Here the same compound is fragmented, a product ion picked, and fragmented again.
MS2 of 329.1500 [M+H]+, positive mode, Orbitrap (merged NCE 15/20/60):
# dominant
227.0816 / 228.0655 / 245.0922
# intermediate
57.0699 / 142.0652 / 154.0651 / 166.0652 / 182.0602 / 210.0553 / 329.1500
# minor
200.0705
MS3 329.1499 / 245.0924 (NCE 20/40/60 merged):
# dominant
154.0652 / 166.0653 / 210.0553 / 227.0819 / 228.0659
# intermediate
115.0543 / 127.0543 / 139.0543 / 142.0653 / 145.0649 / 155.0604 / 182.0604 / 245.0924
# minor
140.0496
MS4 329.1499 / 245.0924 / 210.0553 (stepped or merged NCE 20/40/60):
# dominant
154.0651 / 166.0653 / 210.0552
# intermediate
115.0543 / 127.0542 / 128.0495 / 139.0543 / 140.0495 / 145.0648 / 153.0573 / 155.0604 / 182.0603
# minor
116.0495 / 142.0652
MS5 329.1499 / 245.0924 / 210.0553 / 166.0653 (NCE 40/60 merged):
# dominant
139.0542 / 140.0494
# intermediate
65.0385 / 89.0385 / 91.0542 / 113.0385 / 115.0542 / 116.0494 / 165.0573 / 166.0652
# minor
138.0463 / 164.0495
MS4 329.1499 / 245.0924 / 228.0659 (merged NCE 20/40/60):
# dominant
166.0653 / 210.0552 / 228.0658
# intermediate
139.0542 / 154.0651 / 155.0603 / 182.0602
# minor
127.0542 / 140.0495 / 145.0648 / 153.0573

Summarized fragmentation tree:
C18H21N2O4+, minus C5H8O gives C13H13N2O3+, minus H5NO gives C13H8NO2+, minus CO2 gives C12H8N+
C18H21N2O4+, minus C5H8O gives C13H13N2O3+, minus H3N gives C13H10NO3+
Formula: C18H20N2O4
Class: Pyridinecarboxylic acids and derivatives
Smiles: CC(C)CC(=O)n1cc(C(N)=O)c(=O)cc1C(O)c1ccccc1
